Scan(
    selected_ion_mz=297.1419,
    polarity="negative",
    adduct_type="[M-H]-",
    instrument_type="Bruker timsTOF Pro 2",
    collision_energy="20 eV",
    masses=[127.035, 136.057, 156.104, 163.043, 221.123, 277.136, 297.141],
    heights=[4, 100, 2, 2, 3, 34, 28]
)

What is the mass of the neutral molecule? 298.1493. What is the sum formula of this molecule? C15H20F2N2O2. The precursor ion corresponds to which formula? C15H19F2N2O2-. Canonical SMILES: CC1(C)OCCC1NC(=O)NCc1ccc(C(F)F)cc1.
